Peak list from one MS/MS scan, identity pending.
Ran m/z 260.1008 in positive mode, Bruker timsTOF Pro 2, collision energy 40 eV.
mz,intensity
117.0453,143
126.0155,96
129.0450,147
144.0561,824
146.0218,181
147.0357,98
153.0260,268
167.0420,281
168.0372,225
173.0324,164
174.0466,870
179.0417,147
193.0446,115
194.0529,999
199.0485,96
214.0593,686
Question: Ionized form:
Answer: [M+H]+
Question: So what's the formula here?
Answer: C11H12F3N3O
Question: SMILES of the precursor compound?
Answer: CCN(CCO)c1nc(C(F)(F)F)ccc1C#N
